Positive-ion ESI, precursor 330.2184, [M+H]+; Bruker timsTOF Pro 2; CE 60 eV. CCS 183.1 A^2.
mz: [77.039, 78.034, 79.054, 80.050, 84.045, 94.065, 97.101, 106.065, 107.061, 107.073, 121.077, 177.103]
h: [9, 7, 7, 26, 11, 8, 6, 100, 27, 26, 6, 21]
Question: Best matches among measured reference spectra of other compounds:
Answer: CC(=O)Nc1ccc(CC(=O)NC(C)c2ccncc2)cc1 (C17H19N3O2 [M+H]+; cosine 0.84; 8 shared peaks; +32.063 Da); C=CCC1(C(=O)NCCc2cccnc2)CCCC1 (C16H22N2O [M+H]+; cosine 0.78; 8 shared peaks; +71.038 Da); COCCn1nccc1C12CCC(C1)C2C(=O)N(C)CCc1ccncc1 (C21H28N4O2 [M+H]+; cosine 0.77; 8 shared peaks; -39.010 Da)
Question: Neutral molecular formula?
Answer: C19H27N3O2
Question: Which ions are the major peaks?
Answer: 107.073 C7H9N+; 107.061 C6H7N2+; 106.065 C7H8N+
Question: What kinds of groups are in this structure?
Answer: amide; lactam; pyridine
Question: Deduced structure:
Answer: C(=O)(NC(C)c1ccncc1)C1CC(=O)N(C2CCC(C)CC2)C1
